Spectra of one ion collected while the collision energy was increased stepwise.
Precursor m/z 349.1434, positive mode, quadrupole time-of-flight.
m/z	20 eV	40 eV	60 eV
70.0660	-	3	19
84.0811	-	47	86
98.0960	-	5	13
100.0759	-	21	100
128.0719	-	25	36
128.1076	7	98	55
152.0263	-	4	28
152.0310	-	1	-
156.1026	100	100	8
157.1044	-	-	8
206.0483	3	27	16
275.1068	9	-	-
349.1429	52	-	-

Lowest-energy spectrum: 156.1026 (C8H14NO2+) on top. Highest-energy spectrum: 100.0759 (C5H10NO+) on top.
Fragmented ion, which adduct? [M+H]+
Assigned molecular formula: C17H21ClN4O2
Write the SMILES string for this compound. CCOC(=O)C1CCCN1Cc1nnc(-c2ccc(Cl)cc2)n1C
Record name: ethyl (2R)-1-{[5-(4-chlorophenyl)-4-methyl-4H-1,2,4-triazol-3-yl]methyl}pyrrolidine-2-carboxylate
